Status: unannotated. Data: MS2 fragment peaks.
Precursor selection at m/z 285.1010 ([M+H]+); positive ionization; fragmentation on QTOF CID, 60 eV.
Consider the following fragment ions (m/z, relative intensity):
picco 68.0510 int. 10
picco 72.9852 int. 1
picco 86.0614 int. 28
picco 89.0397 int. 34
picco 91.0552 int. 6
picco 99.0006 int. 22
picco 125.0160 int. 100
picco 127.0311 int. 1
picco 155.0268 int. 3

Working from [M+H]+: M = 285.1010 - 1.0073 = 284.0937 Da.
Of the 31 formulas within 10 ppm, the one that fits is C13H17ClN2O3 (+3.4 ppm, RDBE 6).
Reading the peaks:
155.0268 C8H8ClO+, loss of C5H10N2O2
125.0160 C7H6Cl+, loss of C6H12N2O3; chlorobenzyl
99.0006 C5H4Cl+, loss of C8H14N2O3
91.0552 C7H7+, loss of C6H11ClN2O3; benzyl/tropylium
89.0397 C7H5+, loss of C6H13ClN2O3
86.0614 C4H8NO+, loss of C9H10ClNO2
68.0510 C4H6N+, loss of C9H12ClNO3
The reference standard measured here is N-[(5-chloro-2-methoxyphenyl)methyl]-4-hydroxypyrrolidine-2-carboxamide, C13H17ClN2O3, COc1ccc(Cl)cc1CNC(=O)C1CC(O)CN1.
